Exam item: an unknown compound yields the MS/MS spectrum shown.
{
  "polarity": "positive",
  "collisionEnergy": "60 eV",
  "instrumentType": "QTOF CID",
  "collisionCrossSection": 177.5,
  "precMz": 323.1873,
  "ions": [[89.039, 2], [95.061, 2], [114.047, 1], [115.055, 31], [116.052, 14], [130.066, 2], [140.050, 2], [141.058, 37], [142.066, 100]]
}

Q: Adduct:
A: [M+H]+
Q: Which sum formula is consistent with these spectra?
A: C19H22N4O
Q: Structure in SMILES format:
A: Cn1cc(C2OCCCC2NCc2ccc3ncccc3c2)cn1
